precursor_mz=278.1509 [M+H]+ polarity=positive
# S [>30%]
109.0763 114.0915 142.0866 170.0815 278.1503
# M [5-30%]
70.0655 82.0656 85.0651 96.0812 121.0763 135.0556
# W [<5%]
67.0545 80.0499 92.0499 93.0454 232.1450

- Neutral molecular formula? C14H19N3O3
- Key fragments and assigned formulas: 170.0815 C8H12NO3+; 142.0866 C7H12NO2+; 135.0556 C7H7N2O+; 114.0915 C6H12NO+; 109.0763 C6H9N2+; 85.0651 C5H9O+; 82.0656 C5H8N+; 70.0655 C4H8N+
- What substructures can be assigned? amide, lactam, alcohol, pyridine
- Write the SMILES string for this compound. Cc1ccc(NC(=O)CN2CCCCC(O)C2=O)cn1
- MS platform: Bruker timsTOF Pro 2
- CE: stepped 20/40/60 eV
